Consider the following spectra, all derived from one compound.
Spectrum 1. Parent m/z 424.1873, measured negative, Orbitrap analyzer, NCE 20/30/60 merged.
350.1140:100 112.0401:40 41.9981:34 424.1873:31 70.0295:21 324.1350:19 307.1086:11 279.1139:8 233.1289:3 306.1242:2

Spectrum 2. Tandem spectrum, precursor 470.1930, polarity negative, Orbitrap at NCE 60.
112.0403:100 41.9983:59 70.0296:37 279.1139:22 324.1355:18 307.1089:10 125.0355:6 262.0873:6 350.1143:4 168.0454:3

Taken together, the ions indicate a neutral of 425.1946 from 424.1873 as [M-H]-, 425.1948 from 470.1930 as [M+HCOO]-.
Formula: C23H27N3O5. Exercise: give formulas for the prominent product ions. from the [M+HCOO]- precursor, 324.1355 C18H18N3O3-; 279.1139 C17H15N2O2-; 112.0403 C5H6NO2-; 70.0296 C3H4NO-; 41.9983 CNO-. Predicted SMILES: CC(C)(C)OC(=O)NCCCC#Cc1cccc2c1CN(C1CCC(=O)NC1=O)C2=O.
